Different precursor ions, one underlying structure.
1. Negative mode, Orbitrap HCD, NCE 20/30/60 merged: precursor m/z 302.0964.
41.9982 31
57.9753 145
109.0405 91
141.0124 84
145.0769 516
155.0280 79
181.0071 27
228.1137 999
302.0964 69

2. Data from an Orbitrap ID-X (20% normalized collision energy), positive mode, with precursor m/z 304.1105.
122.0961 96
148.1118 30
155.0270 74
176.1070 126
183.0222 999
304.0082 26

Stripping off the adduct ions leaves 303.1037 from 302.0964 as [M-H]-; 303.1032 from 304.1105 as [M+H]+.
Question: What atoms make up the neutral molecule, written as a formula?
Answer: C15H17N3O2S
Question: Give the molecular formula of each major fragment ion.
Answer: from the [M-H]- precursor, 155.0280 C6H7N2OS-, 141.0124 C5H5N2OS-, 109.0405 C5H5N2O-, 57.9753 CNS-, 41.9982 CNO-
Question: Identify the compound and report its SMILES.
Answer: Cc1ccc(C)c(NC(=O)CSc2nc(=O)cc(C)[nH]2)c1
